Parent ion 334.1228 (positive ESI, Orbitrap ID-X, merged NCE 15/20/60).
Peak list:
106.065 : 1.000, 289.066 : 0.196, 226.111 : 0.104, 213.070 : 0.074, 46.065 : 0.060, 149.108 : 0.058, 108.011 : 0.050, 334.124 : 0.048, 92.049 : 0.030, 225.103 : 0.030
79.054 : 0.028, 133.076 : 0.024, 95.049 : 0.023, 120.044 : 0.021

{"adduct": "[M+H]+", "neutral_losses": "C2H7N (dimethylamine or ethylamine) to 289.066", "formula": "C16H19N3O3S", "rdbe": "9", "groups": "amide; aniline nitrogen; sulfonamide; benzene ring", "smiles": "CN(C)S(=O)(=O)N(CC(=O)Nc1ccccc1)c1ccccc1"}
